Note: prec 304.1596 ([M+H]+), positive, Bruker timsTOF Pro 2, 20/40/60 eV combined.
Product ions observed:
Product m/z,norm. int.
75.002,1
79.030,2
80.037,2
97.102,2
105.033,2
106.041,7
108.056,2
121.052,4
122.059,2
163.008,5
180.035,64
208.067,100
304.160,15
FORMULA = C15H21N5S
SMILES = CCn1c(SC2CCC(C)(C)C2)nnc1-c1cnccn1
NAME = 2-{5-[(3,3-dimethylcyclopentyl)sulfanyl]-4-ethyl-4H-1,2,4-triazol-3-yl}pyrazine
